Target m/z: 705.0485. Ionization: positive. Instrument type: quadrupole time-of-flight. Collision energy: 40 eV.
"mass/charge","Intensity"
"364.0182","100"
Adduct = [2M+Na]+
Formula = C15H13ClFNO3S
